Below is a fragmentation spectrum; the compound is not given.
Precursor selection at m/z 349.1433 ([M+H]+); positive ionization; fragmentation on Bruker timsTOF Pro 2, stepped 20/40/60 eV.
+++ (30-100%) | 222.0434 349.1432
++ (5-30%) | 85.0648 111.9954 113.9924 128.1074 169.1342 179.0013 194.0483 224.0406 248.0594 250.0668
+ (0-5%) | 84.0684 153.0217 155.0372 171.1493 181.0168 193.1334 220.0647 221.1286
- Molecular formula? C17H21ClN4O2
- Detected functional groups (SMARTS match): tertiary amine, aniline nitrogen, pyridine, piperazine, pyrimidine, aryl chloride
- SMILES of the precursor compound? O=c1cc(N2CCN(CC3CCCO3)CC2)nc2ccc(Cl)cn12
